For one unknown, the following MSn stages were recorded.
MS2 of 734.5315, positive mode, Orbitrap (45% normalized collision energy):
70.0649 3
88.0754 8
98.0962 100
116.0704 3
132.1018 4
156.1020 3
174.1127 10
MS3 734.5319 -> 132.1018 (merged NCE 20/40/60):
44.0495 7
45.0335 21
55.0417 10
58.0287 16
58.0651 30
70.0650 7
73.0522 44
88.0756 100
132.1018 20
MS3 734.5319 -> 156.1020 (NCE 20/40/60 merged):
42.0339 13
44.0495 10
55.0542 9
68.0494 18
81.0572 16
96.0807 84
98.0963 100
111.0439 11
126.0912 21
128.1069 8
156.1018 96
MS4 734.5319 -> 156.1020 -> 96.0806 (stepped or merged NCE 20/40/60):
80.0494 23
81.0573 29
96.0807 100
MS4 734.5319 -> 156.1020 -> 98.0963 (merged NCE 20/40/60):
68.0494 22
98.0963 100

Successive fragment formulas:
C41H72N3O8+ -(C35H58N2O6)-> C6H14NO2+
C41H72N3O8+ -(C33H58N2O6)-> C8H14NO2+ -(C2H4O2)-> C6H10N+
C41H72N3O8+ -(C33H58N2O6)-> C8H14NO2+ -(C2H2O2)-> C6H12N+
ADDUCT	[M+H]+
FORMULA	C41H71N3O8
SMILES	CCC1OC(=O)CC(O)C(C)C(OC2OC(C)C(O)C(N(C)C)C2O)C(CCN2CCCCC2)CC(C)C(=O)C=CC(C)=CC1CN1CCCCC1
NAME	Tildipirosin
